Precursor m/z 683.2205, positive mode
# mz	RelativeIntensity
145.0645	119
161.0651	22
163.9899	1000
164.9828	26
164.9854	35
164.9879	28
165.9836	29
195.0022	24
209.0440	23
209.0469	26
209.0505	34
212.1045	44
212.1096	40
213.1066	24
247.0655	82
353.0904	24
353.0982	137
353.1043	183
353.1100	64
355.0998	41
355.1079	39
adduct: [2M+Na]+
neutral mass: 330.1150
formula: C16H18N4O2S
smiles: CCN(C(=O)Nc1nnc(C)s1)C(C)c1cc2ccccc2o1
instrument: Bruker timsTOF Pro 2
collision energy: 60 eV
ccs: 259.5
